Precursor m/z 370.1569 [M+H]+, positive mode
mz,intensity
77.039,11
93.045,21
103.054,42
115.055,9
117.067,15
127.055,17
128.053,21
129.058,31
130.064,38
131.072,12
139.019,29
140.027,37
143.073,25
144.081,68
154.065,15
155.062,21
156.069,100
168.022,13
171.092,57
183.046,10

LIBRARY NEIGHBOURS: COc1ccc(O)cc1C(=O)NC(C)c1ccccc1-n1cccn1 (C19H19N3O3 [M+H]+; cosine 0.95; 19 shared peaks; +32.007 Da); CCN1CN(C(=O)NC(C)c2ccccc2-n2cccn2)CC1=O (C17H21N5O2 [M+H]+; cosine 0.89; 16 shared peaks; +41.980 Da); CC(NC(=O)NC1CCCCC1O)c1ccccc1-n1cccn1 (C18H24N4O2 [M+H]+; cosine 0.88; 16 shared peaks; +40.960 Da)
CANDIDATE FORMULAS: C22H24ClNO2 (+0.2 ppm), C21H24NO3P (+0.7 ppm), C20H20FN3O3 (+2.0 ppm), C9H22F3N5O7 (+6.7 ppm), C15H23N5O4S (+6.9 ppm); 77 CHNOPSFCl formulas within 10 ppm
FORMULA: C20H20FN3O3
FRAGMENTS: 171.092 C11H11N2+, 156.069 C10H8N2+, 130.064 C9H8N+, 129.058 C9H7N+, 103.054 C8H7+
SMILES: COc1ccc(F)c(C(=O)NC(C)c2ccccc2-n2cccn2)c1OC
INSTRUMENT: Bruker timsTOF Pro 2
COLLISION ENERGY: 60 eV
CCS: 185.2
